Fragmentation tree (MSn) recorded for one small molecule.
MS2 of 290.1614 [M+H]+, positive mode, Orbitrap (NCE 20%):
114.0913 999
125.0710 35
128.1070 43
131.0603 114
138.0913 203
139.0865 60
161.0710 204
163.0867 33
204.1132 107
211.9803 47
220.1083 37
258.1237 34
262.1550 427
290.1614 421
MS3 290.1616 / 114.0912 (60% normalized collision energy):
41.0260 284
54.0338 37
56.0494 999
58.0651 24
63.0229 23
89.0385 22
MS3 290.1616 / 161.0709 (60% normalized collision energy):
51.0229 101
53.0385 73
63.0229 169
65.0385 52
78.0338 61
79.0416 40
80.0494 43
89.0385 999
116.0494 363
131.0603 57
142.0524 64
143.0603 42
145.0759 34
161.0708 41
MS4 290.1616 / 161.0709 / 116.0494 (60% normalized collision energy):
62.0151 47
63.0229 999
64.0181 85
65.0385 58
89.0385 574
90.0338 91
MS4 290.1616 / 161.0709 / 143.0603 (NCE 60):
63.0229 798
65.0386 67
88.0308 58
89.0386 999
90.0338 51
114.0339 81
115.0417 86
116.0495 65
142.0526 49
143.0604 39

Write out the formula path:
C14H20N5O2+, minus C8H8N4O gives C6H12NO+
{"formula": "C14H19N5O2", "smiles": "CC1COCCN1Cc1cn(-c2ccnc(CO)c2)nn1"}
